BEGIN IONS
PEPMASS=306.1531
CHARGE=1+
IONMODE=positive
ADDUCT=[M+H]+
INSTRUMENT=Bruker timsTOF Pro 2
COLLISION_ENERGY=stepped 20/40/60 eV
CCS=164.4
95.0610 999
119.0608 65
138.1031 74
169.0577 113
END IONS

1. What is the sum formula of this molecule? C15H17F2N5
2. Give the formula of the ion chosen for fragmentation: C15H18F2N5+
3. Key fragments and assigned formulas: 169.0577 C8H7F2N2+, 138.1031 C7H12N3+, 95.0610 C5H7N2+
4. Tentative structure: CC(NCc1cnn(C)c1)c1nc2ccccc2n1C(F)F
